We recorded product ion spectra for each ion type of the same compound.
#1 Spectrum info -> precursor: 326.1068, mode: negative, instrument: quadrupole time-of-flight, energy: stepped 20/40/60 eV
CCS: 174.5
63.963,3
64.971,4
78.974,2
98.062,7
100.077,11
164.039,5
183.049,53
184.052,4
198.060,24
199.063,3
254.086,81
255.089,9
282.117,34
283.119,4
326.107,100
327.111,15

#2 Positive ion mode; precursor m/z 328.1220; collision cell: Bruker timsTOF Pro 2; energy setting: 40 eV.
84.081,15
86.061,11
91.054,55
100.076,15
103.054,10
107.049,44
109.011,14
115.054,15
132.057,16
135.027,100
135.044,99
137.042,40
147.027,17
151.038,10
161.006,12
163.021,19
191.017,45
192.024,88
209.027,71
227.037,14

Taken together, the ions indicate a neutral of 327.1141 from 326.1068 as [M-H]-; 327.1147 from 328.1220 as [M+H]+.
Which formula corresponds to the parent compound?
C15H21NO5S
Identify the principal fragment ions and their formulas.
from the [M+H]+ precursor, 209.027 C10H9O3S+, 192.024 C10H8O2S+, 191.017 C10H7O2S+, 135.027 C8H7S+, 91.054 C7H7+
Putative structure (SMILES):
CC(C)c1ccc(C(=O)O)cc1S(=O)(=O)N1CCC(O)C1C
